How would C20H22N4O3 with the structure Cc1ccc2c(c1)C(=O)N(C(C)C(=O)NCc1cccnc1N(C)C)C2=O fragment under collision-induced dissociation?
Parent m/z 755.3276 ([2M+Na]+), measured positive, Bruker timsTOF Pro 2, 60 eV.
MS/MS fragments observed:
135.093  16, 389.158  100
Collision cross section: 265.9
